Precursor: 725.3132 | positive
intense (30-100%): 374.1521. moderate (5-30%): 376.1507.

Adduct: [2M+Na]+
Neutral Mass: 351.1617
Formula: C17H25N3O3S
Instrument: Bruker timsTOF Pro 2
Collision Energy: 20/40/60 eV combined
Ccs: 261.1
